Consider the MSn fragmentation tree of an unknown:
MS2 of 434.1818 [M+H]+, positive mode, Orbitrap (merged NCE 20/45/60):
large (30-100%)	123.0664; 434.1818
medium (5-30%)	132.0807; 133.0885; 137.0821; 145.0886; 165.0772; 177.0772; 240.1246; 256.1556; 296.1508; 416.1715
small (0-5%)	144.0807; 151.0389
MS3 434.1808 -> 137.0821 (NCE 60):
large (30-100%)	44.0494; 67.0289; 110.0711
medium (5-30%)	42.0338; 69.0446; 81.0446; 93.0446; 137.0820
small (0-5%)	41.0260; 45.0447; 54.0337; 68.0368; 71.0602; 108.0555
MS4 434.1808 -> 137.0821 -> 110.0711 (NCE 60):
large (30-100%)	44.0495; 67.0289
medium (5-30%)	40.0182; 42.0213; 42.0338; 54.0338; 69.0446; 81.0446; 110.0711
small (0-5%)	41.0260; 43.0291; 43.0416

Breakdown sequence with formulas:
C23H24N5O4+ -(C17H15NO4)-> C6H9N4+ -(CHN)-> C5H8N3+
FORMULA: C23H23N5O4
SMILES: O=C(COc1ccc2c(c1)OCO2)Nc1cc(N2CCN(c3ccccc3)CC2)ncn1
